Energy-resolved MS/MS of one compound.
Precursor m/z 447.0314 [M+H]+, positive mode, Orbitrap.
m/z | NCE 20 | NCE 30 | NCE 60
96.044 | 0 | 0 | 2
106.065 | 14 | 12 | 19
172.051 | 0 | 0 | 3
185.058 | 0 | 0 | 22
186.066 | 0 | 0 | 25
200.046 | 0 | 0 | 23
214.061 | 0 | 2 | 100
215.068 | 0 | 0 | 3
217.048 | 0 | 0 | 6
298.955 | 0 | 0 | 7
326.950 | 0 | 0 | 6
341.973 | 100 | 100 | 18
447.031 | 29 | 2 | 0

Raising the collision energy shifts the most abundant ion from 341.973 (C11H9IN3O2+) to 214.061 (C11H8N3O2+).
{"fragments": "341.973 C11H9IN3O2+; 214.061 C11H8N3O2+; 186.066 C10H8N3O+; 106.065 C7H8N+", "formula": "C18H15IN4O2", "smiles": "COc1cc2c(cc1I)ncc1[nH]c(=O)n(C(C)c3ccccn3)c12"}
